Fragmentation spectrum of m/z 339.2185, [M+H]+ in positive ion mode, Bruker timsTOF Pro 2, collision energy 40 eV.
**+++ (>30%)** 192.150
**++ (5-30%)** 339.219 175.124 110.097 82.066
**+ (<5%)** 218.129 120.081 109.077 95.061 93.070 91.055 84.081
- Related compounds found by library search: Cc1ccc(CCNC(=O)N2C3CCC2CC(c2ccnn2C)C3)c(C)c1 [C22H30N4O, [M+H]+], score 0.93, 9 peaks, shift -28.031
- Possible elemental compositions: C20H26N4O (+1.7 ppm), C10H24F2N10O (+2.8 ppm), C14H28F2N4O3 (-5.1 ppm), C20H31FOS (+9.6 ppm); 25 CHNOPSFCl formulas within 10 ppm
- Elemental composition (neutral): C20H26N4O
- What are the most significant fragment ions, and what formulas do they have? 192.150 C11H18N3+, 110.097 C7H12N+, 82.066 C5H8N+
- Structural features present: urea, benzene ring, piperidine, pyrrolidine, pyrazole
- Report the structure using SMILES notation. Cc1ccc(NC(=O)N2C3CCC2CC(c2ccnn2C)C3)c(C)c1
